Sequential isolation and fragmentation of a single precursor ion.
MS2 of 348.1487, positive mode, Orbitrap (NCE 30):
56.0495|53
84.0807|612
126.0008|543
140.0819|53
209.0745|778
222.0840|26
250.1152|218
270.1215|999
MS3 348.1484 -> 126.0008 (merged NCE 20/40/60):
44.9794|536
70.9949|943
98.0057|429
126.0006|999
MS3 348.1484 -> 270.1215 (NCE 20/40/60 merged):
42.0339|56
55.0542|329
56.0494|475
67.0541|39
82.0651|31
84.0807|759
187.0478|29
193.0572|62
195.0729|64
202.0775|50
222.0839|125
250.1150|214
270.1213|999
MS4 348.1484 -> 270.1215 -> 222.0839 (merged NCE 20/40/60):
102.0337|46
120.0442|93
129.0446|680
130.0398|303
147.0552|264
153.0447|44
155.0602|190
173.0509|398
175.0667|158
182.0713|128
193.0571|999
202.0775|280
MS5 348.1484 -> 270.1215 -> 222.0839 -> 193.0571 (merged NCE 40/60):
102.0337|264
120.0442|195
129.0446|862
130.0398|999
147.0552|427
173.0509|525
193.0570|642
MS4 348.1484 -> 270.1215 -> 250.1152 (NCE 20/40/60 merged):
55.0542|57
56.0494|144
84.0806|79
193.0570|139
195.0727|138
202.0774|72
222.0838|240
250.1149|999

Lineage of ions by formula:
C16H22N5O2S+ -(C11H18N4O)-> C5H4NOS+
Adduct	[M+H]+
Formula	C16H21N5O2S
Smiles	Cc1ncsc1C(=O)N1CCCC(Oc2nccnc2N(C)C)C1
